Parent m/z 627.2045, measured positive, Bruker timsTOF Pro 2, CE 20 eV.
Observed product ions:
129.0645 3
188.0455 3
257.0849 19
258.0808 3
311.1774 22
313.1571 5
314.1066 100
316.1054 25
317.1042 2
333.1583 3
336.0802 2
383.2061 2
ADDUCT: [2M+H]+
NEUTRAL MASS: 313.0993
FORMULA: C14H17ClFN3O2
FRAGMENTS: 314.1066 C14H18ClFN3O2+; 257.0849 C12H15ClFN2O+
GROUPS: amide, urea, benzene ring, aryl fluoride, aryl chloride
SMILES: CNC(=O)NCCC(=O)NC1CC1c1ccc(Cl)c(F)c1
